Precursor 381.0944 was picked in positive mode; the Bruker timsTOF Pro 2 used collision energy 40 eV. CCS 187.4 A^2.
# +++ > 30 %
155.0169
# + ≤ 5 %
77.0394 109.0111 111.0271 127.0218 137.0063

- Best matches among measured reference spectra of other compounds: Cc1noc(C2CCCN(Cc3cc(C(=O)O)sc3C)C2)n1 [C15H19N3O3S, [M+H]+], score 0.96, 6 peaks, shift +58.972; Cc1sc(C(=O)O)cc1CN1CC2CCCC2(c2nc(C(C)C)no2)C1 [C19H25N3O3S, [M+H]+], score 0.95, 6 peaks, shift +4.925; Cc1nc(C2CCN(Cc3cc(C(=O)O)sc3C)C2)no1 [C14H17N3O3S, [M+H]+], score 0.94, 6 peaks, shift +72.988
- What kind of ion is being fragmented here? [M+H]+
- Which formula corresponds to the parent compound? C17H20N2O4S2
- Assign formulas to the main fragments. 155.0169 C7H7O2S+; 127.0218 C6H7OS+
- Candidate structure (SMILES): C1CN(Cc2cc(C(=O)O)sc2C)CCN1S(=O)(=O)c1ccccc1
